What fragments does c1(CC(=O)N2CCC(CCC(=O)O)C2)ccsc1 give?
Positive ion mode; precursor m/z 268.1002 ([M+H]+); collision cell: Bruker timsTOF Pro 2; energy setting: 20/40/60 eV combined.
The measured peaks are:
268.1010 999
126.0918 963
144.1022 780
97.0112 612
82.0658 518
81.0705 150
79.0550 103
85.0658 77
124.0763 57
77.0396 30
109.0651 25
67.0551 22
